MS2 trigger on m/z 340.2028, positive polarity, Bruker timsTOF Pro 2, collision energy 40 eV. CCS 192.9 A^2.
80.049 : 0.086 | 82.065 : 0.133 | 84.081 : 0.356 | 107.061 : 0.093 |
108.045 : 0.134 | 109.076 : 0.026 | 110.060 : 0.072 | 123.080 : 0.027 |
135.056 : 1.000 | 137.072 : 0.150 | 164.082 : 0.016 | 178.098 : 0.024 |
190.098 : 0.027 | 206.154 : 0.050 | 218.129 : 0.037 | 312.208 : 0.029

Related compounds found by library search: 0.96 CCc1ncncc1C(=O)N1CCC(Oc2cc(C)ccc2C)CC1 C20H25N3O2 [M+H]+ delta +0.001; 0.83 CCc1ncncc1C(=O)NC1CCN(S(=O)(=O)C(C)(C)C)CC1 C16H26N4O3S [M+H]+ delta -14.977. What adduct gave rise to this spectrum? [M+H]+. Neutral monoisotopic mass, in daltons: 339.1947. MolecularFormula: C20H25N3O2. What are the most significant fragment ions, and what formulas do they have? 137.072 C7H9N2O+, 135.056 C7H7N2O+, 110.060 C6H8NO+, 108.045 C6H6NO+, 107.061 C6H7N2+, 84.081 C5H10N+, 82.065 C5H8N+, 80.049 C5H6N+. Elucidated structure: CCc1ncncc1C(=O)N1CCC(Oc2ccc(C)c(C)c2)CC1.
